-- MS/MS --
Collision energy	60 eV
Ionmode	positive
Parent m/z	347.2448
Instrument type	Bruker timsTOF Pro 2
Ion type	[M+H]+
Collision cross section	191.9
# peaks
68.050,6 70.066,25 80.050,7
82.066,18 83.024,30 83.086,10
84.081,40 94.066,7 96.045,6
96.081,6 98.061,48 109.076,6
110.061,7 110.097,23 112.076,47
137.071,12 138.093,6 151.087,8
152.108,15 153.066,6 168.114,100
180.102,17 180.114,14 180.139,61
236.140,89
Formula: C19H30N4O2
Smiles: Cc1noc(C2CCN(C(=O)C3CCN(C4CCCCC4)C3)CC2)n1
Name: 1-(1-cyclohexylpyrrolidine-3-carbonyl)-4-(3-methyl-1,2,4-oxadiazol-5-yl)piperidine
